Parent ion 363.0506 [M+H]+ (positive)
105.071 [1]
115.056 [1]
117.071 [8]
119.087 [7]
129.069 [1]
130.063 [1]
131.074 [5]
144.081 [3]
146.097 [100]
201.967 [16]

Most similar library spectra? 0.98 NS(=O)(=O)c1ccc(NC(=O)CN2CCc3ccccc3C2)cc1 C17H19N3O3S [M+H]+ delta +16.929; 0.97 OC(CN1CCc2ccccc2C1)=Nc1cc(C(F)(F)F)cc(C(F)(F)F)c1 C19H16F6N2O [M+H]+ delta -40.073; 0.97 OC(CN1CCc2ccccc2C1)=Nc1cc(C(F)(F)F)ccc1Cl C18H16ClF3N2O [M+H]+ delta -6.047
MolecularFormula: C17H16BrFN2O
Main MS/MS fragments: 201.967 C7H6BrFN+, 144.081 C10H10N+
Give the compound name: N-(4-bromo-2-fluorophenyl)-2-(1,2,3,4-tetrahydroisoquinolin-2-yl)acetamide
Deduced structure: O=C(CN1CCc2ccccc2C1)Nc1ccc(Br)cc1F
Instrument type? Bruker timsTOF Pro 2
CE: 40 eV
CCS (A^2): 179.6
